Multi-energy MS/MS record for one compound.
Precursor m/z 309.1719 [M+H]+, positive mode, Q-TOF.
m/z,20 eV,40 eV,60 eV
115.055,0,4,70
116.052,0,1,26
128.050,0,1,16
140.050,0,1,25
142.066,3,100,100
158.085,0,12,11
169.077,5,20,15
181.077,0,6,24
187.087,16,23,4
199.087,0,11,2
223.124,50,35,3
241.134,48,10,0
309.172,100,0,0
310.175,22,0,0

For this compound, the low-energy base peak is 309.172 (C18H21N4O+) and the high-energy base peak is 142.066 (C10H8N+).
What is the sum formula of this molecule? C18H20N4O. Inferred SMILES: OCc1cc2ccccc2nc1N1CCC(n2cccn2)CC1.
